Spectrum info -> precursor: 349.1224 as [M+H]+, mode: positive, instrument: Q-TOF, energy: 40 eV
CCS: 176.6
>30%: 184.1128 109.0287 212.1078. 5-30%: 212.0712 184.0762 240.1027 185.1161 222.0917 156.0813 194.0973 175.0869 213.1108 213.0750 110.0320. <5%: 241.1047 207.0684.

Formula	C17H20N2O4S
Groups	amide, sulfonamide, benzene ring, furan
Smiles	Cc1occc1C(=O)N1CCCc2ccc(S(=O)(=O)N(C)C)cc21
